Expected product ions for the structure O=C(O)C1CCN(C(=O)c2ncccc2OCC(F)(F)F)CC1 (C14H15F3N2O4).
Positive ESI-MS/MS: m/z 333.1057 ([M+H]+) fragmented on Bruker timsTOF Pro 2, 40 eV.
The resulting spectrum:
# major
176.0325
# moderate
156.0260 204.0273
# minor
78.0347 84.0250 96.0251 112.0200
